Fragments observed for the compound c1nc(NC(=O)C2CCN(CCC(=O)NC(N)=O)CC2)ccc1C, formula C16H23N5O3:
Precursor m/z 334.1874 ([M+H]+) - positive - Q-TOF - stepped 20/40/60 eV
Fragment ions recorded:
# M/Z,norm. int.,Annotation
317.1619,1000,C16H21N4O3+
232.1453,321,C13H18N3O+
209.0933,372,C10H13N2O3+
139.0874,52,C7H11N2O+
124.0763,210,C7H10NO+
121.0769,59,C7H9N2+
109.0768,86,C6H9N2+
96.0816,159,C6H10N+
